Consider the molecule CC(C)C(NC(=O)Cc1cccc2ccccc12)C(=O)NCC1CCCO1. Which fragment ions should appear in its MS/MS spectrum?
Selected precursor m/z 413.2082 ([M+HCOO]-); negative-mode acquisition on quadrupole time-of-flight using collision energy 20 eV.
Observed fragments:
mz_array = [141.0716, 225.1250, 367.2028]
intensity_array = [7, 48, 100]
CCS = 200.3
